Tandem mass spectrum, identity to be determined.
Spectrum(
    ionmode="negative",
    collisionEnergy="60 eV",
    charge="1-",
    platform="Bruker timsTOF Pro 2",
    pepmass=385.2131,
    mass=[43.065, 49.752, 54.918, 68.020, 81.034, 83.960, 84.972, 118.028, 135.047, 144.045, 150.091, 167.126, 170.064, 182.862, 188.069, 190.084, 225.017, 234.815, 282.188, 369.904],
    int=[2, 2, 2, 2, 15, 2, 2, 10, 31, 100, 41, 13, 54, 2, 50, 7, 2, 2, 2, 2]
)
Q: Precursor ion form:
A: [M-H]-
Q: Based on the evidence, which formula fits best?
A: C22H30N2O4
Q: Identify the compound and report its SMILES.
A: O=C(C1CCCN1C(=O)c1ccccc1O)N1CC(C)(C)OC2(CCCC2)C1
